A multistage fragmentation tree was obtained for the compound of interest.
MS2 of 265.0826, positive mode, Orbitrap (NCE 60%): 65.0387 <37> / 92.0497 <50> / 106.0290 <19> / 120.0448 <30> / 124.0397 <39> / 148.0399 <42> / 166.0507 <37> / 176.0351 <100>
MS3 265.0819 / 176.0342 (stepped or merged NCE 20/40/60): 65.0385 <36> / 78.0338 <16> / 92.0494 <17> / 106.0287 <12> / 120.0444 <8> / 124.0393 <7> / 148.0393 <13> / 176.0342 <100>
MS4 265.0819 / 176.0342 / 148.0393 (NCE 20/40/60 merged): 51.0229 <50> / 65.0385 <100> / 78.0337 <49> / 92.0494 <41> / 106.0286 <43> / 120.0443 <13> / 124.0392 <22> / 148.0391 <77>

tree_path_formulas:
C12H13N2O5+, minus C3H7NO2 gives C9H6NO3+, minus CO gives C8H6NO2+
{"adduct": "[M+H]+", "formula": "C12H12N2O5", "smiles": "O=C(O)CCNC(=O)c1ccc2c(c1)OCC(=O)N2"}
